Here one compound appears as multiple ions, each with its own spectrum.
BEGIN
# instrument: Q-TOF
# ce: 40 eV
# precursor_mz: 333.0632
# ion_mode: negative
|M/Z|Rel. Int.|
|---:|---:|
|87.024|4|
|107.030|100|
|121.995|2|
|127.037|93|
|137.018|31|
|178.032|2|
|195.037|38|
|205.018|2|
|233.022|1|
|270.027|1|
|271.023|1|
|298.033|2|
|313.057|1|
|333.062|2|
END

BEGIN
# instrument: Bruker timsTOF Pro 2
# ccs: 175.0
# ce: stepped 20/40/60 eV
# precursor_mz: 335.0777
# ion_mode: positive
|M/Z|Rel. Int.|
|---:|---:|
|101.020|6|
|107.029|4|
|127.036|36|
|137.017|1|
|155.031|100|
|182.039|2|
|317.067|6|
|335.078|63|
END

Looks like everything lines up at 334.0705 from 333.0632 as [M-H]-; 334.0704 from 335.0777 as [M+H]+ neutral.
1. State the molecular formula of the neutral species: C15H12F2N4OS
2. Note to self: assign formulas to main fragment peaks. from the [M+H]+ precursor, 317.067 C15H11F2N4S+, 155.031 C8H5F2O+, 127.036 C7H5F2+, 107.029 C7H4F+
3. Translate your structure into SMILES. Cc1cc(F)c(C(=O)Nc2nc(-c3cnn(C)c3)cs2)cc1F
